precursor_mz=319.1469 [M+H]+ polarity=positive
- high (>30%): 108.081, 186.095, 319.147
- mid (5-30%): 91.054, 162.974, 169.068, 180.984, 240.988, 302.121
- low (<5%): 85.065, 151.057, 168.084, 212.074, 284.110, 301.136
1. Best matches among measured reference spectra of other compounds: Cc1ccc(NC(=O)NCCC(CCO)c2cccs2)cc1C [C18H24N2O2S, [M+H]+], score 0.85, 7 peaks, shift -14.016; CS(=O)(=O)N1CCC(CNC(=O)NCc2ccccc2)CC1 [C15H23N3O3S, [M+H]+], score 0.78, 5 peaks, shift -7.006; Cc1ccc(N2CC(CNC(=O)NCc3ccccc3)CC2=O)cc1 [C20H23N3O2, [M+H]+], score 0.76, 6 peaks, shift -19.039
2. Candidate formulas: C15H24FO4P (0.0 ppm), C12H23ClN6S (+0.9 ppm), C17H22N2O2S (-1.8 ppm); 24 CHNOPSFCl formulas within 5 ppm
3. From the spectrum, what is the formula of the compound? C17H22N2O2S
4. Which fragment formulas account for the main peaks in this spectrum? 302.121 C17H20NO2S+, 186.095 C9H16NOS+, 169.068 C9H13OS+, 168.084 C9H14NS+, 151.057 C9H11S+, 108.081 C7H10N+, 91.054 C7H7+
5. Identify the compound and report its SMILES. c1cccc(CNC(=O)NCCC(CCO)c2cccs2)c1
6. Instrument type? Orbitrap ID-X
7. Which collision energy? NCE 15%
